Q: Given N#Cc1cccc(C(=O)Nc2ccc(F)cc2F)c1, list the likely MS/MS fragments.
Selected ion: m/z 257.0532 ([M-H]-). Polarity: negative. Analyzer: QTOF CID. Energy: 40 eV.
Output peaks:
m/z (Th) = 87.011; 89.003; 102.035; 116.015; 136.021; 138.035; 166.030; 186.036; 189.046; 209.052; 211.031; 217.040; 237.046
rel. int. = 18; 22; 18; 8; 77; 6; 64; 13; 42; 100; 13; 99; 24
ion = C6HN-; -; C7H4N-; C7H2NO-; C7H3FNO-; -; -; -; C13H5N2-; C13H6FN2-; -; C14H5N2O-; C14H6FN2O-
CCS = 153.2
